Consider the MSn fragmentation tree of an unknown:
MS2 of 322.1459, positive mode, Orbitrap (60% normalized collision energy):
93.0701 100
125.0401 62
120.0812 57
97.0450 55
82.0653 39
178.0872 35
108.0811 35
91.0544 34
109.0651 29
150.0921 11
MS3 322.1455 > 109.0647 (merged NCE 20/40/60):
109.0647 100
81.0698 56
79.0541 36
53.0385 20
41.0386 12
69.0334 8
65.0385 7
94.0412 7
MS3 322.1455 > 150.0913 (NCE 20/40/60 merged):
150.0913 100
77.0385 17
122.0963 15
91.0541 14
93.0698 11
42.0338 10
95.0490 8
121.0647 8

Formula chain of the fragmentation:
C17H21FNO4+ -(C10H12FNO3)-> C7H9O+
C17H21FNO4+ -(C8H9FO3)-> C9H12NO+
Give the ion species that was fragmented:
[M+H]+
Formula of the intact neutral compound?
C17H20FNO4
Annotation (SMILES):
c1cc(OCC(=O)N2CCC3(CC2)CC3C(=O)OC)ccc1F
